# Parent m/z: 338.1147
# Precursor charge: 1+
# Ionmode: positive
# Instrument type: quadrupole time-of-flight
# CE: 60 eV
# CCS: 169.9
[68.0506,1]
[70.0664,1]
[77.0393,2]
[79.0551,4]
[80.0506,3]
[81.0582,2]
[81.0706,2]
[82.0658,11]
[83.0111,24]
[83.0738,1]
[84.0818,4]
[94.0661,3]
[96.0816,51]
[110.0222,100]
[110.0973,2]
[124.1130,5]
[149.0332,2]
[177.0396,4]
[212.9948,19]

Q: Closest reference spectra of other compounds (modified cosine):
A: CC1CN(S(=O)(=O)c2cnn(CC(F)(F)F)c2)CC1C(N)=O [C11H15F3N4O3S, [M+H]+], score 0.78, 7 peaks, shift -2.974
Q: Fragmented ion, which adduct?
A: [M+H]+
Q: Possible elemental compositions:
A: C13H18F3N3O2S (+0.7 ppm), C11H20F4NO4P (+2.4 ppm), C13H13F2N7O2 (-7.3 ppm), C15H16F5NO2 (-8.0 ppm); 69 CHNOPSFCl formulas within 10 ppm
Q: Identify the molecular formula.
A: C13H18F3N3O2S
Q: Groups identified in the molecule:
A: sulfonamide, piperidine, pyrazole, trifluoromethyl
Q: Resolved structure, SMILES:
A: O=S(=O)(c1cnn(CC(F)(F)F)c1)N1CCCC(C2CC2)C1
